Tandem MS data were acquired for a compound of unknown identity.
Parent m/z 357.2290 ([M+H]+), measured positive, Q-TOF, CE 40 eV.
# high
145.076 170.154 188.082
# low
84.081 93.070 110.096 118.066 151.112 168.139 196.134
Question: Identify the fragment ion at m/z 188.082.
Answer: C10H10N3O+
Question: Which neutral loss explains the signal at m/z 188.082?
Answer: C10H19NO
Question: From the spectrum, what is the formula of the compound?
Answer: C20H28N4O2
Question: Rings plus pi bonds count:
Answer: 9
Question: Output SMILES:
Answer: Cc1cccc2[nH]c(CNC(=O)N3CCCC(C4CCCCO4)C3)nc12
